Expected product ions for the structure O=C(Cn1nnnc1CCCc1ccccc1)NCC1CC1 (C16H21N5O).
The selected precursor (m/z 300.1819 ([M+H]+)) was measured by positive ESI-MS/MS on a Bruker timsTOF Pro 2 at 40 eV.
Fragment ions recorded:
                Mass    RelativeIntensity                  Ion
             146.097                  100
             129.071                   98
              91.055                   57                C7H7+
             128.063                   28
             112.076                   26             C6H10NO+
             158.098                   16
             144.082                   14
              84.082                   13              C5H10N+
             127.056                   12
             117.070                   10                C9H9+
             203.120                    9
             131.074                    7
             143.074                    5
             117.058                    4
Collision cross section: 173.9
